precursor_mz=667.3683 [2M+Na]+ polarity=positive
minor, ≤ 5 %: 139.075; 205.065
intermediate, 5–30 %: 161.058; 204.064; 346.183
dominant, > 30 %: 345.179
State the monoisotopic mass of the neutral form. 322.1893
Elemental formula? C17H26N2O4
Can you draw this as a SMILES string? COCC(NC(=O)N1CCCOC2CCCC21)c1ccc(C)o1
MS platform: Bruker timsTOF Pro 2
Which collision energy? 60 eV
CCS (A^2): 262.2
